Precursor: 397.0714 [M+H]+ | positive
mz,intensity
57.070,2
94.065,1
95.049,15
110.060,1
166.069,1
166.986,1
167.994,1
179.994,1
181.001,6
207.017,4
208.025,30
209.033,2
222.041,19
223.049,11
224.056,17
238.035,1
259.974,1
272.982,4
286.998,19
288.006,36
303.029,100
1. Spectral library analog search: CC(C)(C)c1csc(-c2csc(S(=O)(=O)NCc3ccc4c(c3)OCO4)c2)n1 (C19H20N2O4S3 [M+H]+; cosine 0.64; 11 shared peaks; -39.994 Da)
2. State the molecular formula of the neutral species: C17H20N2O3S3
3. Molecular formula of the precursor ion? C17H21N2O3S3+
4. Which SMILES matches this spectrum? Cc1ccc(CNS(=O)(=O)c2cc(-c3nc(C(C)(C)C)cs3)cs2)o1
5. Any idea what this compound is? 4-(4-tert-butyl-1,3-thiazol-2-yl)-N-[(5-methylfuran-2-yl)methyl]thiophene-2-sulfonamide
6. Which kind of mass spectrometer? Orbitrap ID-X
7. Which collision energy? NCE 60%
